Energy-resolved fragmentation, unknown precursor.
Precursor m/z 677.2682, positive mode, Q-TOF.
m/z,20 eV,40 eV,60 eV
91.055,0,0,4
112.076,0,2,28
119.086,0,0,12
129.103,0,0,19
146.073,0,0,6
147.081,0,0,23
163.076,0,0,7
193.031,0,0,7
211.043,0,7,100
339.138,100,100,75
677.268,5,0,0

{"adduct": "[2M+H]+", "fragments": "211.043 C10H11O3S+; 147.081 C10H11O+; 129.103 C6H13N2O+; 119.086 C9H11+; 112.076 C6H10NO+", "formula": "C16H22N2O4S", "smiles": "CN1CC(NS(=O)(=O)c2cccc3c2OC(C)(C)C3)CCC1=O"}
